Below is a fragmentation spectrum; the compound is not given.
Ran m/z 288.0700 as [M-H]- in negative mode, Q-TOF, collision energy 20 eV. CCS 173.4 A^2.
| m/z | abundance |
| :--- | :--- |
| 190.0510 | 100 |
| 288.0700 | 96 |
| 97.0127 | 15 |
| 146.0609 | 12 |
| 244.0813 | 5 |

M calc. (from [M-H]-): 288.0700 + 1.0073 = 289.0773 Da
Elemental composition C15H15NO3S (0.0 ppm, RDBE 9), picked from 38 formulas within 10 ppm.
So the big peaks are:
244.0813 C14H14NOS-, loss of carbon dioxide (CO2)
190.0510 C10H8NO3-, loss of C5H6S
146.0609 C9H8NO-, loss of C6H6O2S
97.0127 C5H5S-, loss of C10H9NO3
Assigned: 3-[4-(5-methylthiophene-2-amido)phenyl]propanoic acid / C15H15NO3S / Cc1ccc(C(=O)Nc2ccc(CCC(=O)O)cc2)s1
